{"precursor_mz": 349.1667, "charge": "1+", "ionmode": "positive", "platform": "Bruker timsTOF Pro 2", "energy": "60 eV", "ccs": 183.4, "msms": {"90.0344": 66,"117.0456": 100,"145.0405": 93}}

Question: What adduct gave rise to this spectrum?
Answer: [M+H]+
Question: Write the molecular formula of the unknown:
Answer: C20H20N4O2
Question: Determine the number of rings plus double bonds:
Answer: 13
Question: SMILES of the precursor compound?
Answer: CCN(C(=O)c1cccc2cn[nH]c12)C1CCN(c2ccccc2)C1=O
Question: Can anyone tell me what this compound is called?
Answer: N-ethyl-N-(2-oxo-1-phenylpyrrolidin-3-yl)-1H-indazole-7-carboxamide
